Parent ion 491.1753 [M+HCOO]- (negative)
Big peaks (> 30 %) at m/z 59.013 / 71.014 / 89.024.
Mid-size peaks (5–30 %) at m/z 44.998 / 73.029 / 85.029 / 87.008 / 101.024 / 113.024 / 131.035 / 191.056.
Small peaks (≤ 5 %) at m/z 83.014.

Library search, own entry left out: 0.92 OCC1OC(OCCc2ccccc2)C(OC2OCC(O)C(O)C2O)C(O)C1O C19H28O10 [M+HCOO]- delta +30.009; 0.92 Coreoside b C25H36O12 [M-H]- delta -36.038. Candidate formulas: C15H29F6N2O4P (+0.4 ppm), C17H25ClF2N8O2 (+3.1 ppm), C20H30O11 (-3.8 ppm); 105 CHNOPSFCl formulas within 5 ppm. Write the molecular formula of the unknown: C20H30O11. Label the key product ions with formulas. 89.024 C3H5O3-; 71.014 C3H3O2-; 59.013 C2H3O2-. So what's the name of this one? 2-(4-methoxyphenyl)ethyl 6-O-a-L-arabinopyranosyl-b-D-glucopyranoside. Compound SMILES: O1CC(O)C(O)C(O)C1OCC1OC(OCCc2ccc(OC)cc2)C(O)C(O)C1O. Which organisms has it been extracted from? Rhodiola rosea, Rhodiola heterodonta. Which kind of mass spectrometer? Orbitrap ID-X. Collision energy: NCE 60%.
